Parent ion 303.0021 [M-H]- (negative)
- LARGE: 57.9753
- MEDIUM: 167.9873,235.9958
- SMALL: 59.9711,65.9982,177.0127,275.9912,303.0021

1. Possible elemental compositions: C7H11F2N2O5PS (-0.2 ppm), C9H9N2O8P (-0.9 ppm), C12H8N4O2S2 (+1.7 ppm), C10H10FN2O4PS (+3.6 ppm), C9H6F6N2OS (-3.7 ppm); 40 CHNOPSFCl formulas within 5 ppm
2. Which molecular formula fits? C12H8N4O2S2
3. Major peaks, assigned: 235.9958 C9H6N3OS2-, 167.9873 C5H2N3O2S-, 65.9982 C3NO-
4. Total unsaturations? 11
5. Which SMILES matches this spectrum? N#CC1C(=O)Nc2[nH]c(=S)[nH]c(=O)c2C1c1cccs1
6. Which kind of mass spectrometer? Orbitrap ID-X
7. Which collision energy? 45% (normalized)
